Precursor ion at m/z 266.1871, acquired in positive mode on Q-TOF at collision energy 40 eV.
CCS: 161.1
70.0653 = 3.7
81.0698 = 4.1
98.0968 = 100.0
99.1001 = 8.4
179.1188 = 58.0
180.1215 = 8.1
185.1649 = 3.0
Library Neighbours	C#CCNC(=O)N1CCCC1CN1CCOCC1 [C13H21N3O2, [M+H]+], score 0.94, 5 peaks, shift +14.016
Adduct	[M+H]+
Neutral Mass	265.1790
Formula	C14H23N3O2
Fragments	179.1188 C10H15N2O+, 98.0968 C6H12N+, 81.0698 C6H9+, 70.0653 C4H8N+
Smiles	C#CCNC(=O)N1CCCCC1CN1CCOCC1
